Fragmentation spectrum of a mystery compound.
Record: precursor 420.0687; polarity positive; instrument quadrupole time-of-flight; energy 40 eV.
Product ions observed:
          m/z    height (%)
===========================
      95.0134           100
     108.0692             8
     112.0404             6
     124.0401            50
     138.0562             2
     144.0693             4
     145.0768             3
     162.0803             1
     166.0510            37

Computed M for [M+H]+: 420.0687 - 1.0073 = 419.0614
Of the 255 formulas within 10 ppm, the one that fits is C18H17N3O5S2 (+1.1 ppm, RDBE 12).
Consistent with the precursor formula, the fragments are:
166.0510 C8H8NO3+, loss of C10H10N2O2S2
145.0768 C9H9N2+, loss of C9H9NO5S2
144.0693 C9H8N2+, loss of C9H10NO5S2
124.0401 C6H6NO2+, loss of C12H12N2O3S2
112.0404 C5H6NO2+, loss of C13H12N2O3S2
108.0692 C6H8N2+, loss of C12H10NO5S2
95.0134 C5H3O2+, loss of C13H15N3O3S2
Compound: O=C(CCNC(=O)c1ccoc1)Nc1ccccc1NS(=O)(=O)c1cccs1; Formula: C18H17N3O5S2
